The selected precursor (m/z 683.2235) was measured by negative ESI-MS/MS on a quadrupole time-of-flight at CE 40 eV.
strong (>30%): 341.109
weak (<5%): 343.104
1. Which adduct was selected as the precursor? [2M-H]-
2. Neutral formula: C17H18N4O2S
